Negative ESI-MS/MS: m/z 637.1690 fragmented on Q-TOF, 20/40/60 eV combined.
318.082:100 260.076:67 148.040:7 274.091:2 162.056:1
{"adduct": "[2M-H]-", "formula": "C16H17NO4S", "groups": "carboxylic acid, amide, benzene ring, thiophene", "smiles": "CC(C(=O)NCc1cccc(OCC(=O)O)c1)c1cccs1"}
